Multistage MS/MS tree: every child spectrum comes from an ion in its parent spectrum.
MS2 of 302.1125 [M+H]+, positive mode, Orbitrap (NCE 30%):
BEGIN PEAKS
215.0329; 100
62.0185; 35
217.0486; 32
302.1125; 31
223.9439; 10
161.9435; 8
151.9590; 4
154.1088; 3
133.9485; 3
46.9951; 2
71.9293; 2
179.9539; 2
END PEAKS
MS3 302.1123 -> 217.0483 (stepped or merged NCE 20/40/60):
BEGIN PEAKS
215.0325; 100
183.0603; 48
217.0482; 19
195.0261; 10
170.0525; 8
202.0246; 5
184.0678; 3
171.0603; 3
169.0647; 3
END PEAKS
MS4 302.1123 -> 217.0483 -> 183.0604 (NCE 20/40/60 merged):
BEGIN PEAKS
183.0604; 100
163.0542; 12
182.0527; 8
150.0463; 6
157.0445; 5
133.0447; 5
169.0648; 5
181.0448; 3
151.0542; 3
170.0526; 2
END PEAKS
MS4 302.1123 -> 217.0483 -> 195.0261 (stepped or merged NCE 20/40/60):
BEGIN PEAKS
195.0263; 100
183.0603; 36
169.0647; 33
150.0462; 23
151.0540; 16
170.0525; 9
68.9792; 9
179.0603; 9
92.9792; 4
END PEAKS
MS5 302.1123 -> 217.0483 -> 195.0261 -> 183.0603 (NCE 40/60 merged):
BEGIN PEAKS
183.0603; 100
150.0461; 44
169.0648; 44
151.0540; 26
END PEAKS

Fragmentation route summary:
C16H17FN3S+ -(C3H7N3)-> C13H10FS+ -(H2S)-> C13H8F+
C16H17FN3S+ -(C3H7N3)-> C13H10FS+ -(FH3)-> C13H7S+
Formula: C16H16FN3S
Smiles: Fc1ccc(Sc2ccccc2CNC2=NCCN2)cc1
